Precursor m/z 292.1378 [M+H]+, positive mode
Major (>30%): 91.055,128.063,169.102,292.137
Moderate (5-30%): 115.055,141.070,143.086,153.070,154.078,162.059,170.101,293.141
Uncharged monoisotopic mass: 291.1293. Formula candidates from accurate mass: C13H20ClF2N3 (-2.9 ppm), C16H21NO2S (+4.2 ppm), C8H18ClN9O (-6.0 ppm), C11H19F2N5S (-8.2 ppm), C9H18FN7OS (+9.5 ppm); 19 CHNOPSFCl formulas within 10 ppm. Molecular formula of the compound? C16H21NO2S. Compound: 8-(2-methanesulfonylethyl)-3-phenyl-8-azabicyclo[3.2.1]oct-2-ene. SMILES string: CS(=O)(=O)CCN1C2C=C(c3ccccc3)CC1CC2. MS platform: Bruker timsTOF Pro 2. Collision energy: 20/40/60 eV combined.
